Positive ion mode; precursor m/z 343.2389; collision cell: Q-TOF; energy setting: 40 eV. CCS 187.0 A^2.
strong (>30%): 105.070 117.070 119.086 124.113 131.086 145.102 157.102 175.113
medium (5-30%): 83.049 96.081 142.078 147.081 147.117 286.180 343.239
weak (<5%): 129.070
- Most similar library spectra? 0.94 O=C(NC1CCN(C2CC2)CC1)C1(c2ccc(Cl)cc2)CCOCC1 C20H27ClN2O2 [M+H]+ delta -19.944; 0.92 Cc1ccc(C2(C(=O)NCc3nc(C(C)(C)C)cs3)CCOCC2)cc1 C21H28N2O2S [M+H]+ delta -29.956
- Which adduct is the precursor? [M+H]+
- What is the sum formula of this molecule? C21H30N2O2
- Can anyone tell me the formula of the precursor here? C21H31N2O2+
- What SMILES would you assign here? Cc1ccc(C2(C(=O)NC3CCN(C4CC4)CC3)CCOCC2)cc1
- Structure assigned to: N-(1-cyclopropylpiperidin-4-yl)-4-(4-methylphenyl)oxane-4-carboxamide
